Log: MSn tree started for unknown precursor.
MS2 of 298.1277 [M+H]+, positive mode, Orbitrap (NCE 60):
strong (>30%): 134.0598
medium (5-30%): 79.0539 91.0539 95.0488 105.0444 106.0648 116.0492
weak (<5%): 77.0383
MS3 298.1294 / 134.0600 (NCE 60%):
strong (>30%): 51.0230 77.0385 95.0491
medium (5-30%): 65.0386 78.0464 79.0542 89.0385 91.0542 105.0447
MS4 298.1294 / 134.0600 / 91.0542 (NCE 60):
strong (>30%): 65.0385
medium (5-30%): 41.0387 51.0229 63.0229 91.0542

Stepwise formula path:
C14H20NO6+, minus C6H12O5 gives C8H8NO+, minus CHNO gives C7H7+
Formula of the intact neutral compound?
C14H19NO6
What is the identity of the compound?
(3,4,5-trihydroxy-6-methyloxan-2-yl) 2-(methylamino)benzoate
Molecular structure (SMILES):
CNc1ccccc1C(=O)OC1OC(C)C(O)C(O)C1O
